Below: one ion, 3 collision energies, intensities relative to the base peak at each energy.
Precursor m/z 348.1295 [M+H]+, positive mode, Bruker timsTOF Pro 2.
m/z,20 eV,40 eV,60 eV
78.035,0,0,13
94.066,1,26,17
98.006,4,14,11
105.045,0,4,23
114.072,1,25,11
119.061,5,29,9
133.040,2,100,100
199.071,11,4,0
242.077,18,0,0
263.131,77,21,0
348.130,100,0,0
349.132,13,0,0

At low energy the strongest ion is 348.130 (C16H19FN5OS+), but at high energy 133.040 (C7H5N2O+) outgrows it.
1. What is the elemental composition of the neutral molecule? C16H18FN5OS
2. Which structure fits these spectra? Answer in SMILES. Cn1cc(C#N)cc1C(=O)NCC1CC(F)CN1Cc1nccs1
